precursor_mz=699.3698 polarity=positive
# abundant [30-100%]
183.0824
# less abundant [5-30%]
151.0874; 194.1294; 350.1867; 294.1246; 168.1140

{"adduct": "[2M+H]+", "formula": "C18H24FN3O3", "smiles": "COc1cc(F)c(C(C)NC(=O)c2cnn(C(C)(C)C)c2)cc1OC", "name": "1-tert-butyl-N-[1-(2-fluoro-4,5-dimethoxyphenyl)ethyl]-1H-pyrazole-4-carboxamide", "instrument": "Bruker timsTOF Pro 2", "collision_energy": "40 eV", "ccs": "267.4"}
